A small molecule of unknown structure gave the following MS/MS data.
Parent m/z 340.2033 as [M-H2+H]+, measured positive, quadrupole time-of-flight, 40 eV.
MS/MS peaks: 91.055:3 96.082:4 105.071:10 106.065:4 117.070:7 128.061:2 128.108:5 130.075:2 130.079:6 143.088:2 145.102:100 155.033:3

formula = C20H27N3O2
smiles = Cc1cc(C)cc(C2(C(=O)N3CCCC(N4CCNC4=O)C3)CC2)c1
